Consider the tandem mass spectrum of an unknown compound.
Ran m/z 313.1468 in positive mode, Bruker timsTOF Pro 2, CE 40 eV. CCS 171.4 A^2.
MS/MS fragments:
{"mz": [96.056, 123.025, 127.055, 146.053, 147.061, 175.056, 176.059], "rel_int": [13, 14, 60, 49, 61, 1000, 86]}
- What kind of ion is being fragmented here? [M+H]+
- Molecular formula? C17H17FN4O
- Structure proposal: Fc1ccc(-c2ccc(CNC3CCc4ncnn4C3)o2)cc1
